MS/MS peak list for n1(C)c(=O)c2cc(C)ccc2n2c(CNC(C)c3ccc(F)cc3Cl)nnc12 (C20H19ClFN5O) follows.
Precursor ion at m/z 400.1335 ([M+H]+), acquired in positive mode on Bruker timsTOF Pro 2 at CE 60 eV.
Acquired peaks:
215.0933 100.0 <C11H11N4O+>
130.0656 49.1 <C9H8N+>
157.0222 48.9 <C8H7ClF+>
158.0607 47.3
159.0575 24.2
101.0391 23.1 <C8H5+>
121.0453 22.4 <C8H6F+>
146.0613 21.4
137.0159 17.7
200.0701 13.6
102.0467 11.0
Ion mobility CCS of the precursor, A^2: 187.2
